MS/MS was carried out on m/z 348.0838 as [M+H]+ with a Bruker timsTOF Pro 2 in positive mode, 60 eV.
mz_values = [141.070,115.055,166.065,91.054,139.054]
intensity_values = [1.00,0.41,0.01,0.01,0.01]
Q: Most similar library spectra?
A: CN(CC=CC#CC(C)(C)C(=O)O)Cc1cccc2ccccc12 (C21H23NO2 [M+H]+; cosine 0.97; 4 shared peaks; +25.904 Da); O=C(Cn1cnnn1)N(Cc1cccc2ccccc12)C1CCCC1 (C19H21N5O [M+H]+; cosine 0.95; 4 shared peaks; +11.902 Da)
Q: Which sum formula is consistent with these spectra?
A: C16H17N3O2S2
Q: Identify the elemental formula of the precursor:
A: C16H18N3O2S2+
Q: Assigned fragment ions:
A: 141.070 C11H9+
Q: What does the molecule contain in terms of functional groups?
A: sulfone, benzene ring
Q: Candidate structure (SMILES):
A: CCCNc1nnc(S(=O)(=O)Cc2cccc3ccccc23)s1
